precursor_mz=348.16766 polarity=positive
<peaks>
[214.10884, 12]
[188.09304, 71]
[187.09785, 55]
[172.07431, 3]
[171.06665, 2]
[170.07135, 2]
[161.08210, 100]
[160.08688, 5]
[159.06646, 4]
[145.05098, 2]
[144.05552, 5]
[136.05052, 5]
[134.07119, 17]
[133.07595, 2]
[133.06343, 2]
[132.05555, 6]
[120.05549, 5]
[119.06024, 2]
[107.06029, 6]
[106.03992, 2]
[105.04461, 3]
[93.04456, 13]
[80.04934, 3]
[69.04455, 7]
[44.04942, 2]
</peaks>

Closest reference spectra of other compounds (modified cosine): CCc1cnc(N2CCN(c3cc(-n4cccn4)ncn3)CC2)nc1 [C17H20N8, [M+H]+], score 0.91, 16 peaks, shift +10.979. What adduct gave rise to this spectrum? [M+H]+. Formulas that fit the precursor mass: C17H17N9 (-0.9 ppm), C14H26N3O5P (-1.8 ppm), C15H26ClN3O4 (-2.3 ppm), C10H23F2N5O6 (-3.6 ppm); 23 CHNOPSFCl formulas within 5 ppm. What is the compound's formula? C17H17N9. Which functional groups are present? piperazine, pyrazole, pyrimidine. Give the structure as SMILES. c1cnn(-c2cc(N3CCN(c4nccn5nccc45)CC3)ncn2)c1. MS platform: Orbitrap ID-X. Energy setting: 60% (normalized).
